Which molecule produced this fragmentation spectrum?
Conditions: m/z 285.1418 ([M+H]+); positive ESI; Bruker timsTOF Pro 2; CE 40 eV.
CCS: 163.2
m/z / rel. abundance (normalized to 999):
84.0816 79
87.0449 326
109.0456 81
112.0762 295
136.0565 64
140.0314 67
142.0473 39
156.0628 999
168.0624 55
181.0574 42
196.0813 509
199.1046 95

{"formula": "C14H18F2N2O2", "smiles": "Fc1ccc(F)c(N2CCN(CCCC(=O)O)CC2)c1"}
